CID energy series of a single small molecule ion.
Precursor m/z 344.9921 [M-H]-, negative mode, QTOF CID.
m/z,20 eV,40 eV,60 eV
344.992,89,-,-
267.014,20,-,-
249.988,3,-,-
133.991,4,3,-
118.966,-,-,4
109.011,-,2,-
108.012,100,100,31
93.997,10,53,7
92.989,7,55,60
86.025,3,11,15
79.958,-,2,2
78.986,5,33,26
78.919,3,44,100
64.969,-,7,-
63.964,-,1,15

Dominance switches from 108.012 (C2H6NO2S-) to 78.919 (Br-) across the collision energy range.
1. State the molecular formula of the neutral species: C12H15BrN2O3S
2. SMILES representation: CNS(=O)(=O)CC(=O)N1CCc2c(Br)cccc2C1
3. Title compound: 2-(5-bromo-1,2,3,4-tetrahydroisoquinolin-2-yl)-N-methyl-2-oxoethane-1-sulfonamide
